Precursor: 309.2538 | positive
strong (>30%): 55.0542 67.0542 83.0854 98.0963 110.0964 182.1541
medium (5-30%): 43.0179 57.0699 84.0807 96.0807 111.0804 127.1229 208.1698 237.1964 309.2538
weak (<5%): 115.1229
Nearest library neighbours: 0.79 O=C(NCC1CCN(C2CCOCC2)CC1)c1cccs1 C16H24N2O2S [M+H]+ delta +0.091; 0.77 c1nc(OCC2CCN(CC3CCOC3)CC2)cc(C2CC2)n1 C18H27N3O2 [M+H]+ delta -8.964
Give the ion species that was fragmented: [M+H]+
Molecular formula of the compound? C18H32N2O2
Major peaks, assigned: 182.1541 C11H20NO+; 98.0963 C6H12N+; 55.0542 C4H7+
Peaks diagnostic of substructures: 84.0807 = tetrahydropyridinium (piperidine type), 57.0699 = butyl cation
Output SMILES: C(C(=O)NCC1CCN(C2CCOCC2)CC1)C1CCCC1
Which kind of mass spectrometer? Orbitrap ID-X
CE: 60% (normalized)
